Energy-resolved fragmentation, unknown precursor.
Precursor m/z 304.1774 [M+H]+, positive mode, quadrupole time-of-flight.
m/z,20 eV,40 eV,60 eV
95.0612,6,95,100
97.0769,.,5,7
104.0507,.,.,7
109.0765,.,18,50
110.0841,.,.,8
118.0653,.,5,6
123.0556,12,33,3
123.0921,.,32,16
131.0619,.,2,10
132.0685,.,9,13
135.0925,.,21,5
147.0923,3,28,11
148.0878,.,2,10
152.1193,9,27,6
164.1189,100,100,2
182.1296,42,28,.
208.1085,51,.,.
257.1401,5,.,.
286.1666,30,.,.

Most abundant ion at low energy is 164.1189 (C9H14N3+); at high energy it is 95.0612 (C5H7N2+).
Q: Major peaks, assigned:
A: 286.1666 C15H20N5O+; 208.1085 C10H14N3O2+; 182.1296 C9H16N3O+; 164.1189 C9H14N3+; 152.1193 C8H14N3+; 148.0878 C8H10N3+; 147.0923 C9H11N2+; 135.0925 C8H11N2+
Q: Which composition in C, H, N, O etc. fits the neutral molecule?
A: C15H21N5O2
Q: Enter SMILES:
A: Cc1cc(CC(=O)NC2CCOC2c2cnn(C)c2C)n[nH]1
